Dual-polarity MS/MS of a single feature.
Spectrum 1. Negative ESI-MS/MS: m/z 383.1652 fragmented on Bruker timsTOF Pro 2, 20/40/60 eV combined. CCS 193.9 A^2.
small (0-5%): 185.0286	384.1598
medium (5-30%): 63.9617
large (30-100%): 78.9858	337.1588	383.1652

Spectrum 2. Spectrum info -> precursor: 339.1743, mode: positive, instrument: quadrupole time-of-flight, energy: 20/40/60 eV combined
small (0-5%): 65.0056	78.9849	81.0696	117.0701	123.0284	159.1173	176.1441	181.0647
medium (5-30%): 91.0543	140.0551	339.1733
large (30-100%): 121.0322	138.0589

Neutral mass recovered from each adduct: 338.1670 from 383.1652 as [M+HCOO]-; 338.1670 from 339.1743 as [M+H]+.
formula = C17H26N2O3S
fragments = from the [M+H]+ precursor, 138.0589 C4H12NO2S+; 121.0322 C4H9O2S+; 91.0543 C7H7+; 78.9849 CH3O2S+
smiles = CS(=O)(=O)CCCNC(=O)NC1CCCC1Cc1ccccc1
